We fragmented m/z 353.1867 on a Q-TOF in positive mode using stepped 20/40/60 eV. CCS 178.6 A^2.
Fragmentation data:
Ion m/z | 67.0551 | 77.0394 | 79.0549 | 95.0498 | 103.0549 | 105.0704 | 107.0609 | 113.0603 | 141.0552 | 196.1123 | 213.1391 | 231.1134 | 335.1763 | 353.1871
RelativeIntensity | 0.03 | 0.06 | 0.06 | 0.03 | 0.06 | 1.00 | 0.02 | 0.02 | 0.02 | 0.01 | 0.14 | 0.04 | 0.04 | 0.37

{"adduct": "[M+H]+", "formula": "C21H24N2O3", "smiles": "Cc1ccccc1CN(Cc1ccccn1)C(=O)C1CCC(C(=O)O)C1"}
